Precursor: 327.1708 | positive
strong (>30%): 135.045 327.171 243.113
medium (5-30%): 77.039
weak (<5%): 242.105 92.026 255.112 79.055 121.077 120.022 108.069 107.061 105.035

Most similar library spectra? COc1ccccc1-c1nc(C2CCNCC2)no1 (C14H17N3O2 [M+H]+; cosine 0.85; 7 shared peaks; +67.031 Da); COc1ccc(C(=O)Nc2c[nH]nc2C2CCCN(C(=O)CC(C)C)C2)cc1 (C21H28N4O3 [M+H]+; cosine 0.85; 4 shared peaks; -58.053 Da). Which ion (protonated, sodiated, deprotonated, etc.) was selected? [M+H]+. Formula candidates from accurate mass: C12H22N8OS (-0.6 ppm), C19H22N2O3 (+1.5 ppm), C9H20F2N8O3 (+2.7 ppm), C14H23ClN6O (+4.1 ppm), C14H28F2N2S2 (-8.2 ppm); 39 CHNOPSFCl formulas within 10 ppm. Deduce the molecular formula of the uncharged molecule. C19H22N2O3. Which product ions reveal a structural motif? 135.045 = methylenedioxybenzyl or methoxybenzoyl; 77.039 = phenyl. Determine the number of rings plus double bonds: 10. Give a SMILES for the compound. COc1ccccc1C(=O)Nc1ccc(NC2CCOCC2)cc1. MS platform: Bruker timsTOF Pro 2. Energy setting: 20/40/60 eV combined. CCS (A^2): 186.9.
